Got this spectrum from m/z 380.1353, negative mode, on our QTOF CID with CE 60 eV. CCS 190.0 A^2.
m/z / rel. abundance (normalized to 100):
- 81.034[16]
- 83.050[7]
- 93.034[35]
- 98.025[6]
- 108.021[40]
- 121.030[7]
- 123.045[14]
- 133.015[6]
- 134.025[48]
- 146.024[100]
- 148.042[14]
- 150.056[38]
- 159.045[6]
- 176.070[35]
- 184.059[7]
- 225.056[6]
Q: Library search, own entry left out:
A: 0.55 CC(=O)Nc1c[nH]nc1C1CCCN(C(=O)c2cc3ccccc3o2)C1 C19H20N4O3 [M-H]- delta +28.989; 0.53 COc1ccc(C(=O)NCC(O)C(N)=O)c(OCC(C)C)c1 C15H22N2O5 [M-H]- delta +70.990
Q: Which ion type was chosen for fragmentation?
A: [M+HCOO]-
Q: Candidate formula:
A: C17H21NO6
Q: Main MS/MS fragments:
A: 150.056 C8H8NO2-, 146.024 C8H4NO2-, 134.025 C7H4NO2-, 108.021 C6H4O2-, 93.034 C6H5O-
Q: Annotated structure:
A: COc1ccc2c(c1)OCCC2NC(=O)C1=CC(O)C(O)C(O)C1
Q: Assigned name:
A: (3R,4S,5R)-3,4,5-trihydroxy-N-(7-methoxy-3,4-dihydro-2H-1-benzopyran-4-yl)cyclohex-1-ene-1-carboxamide
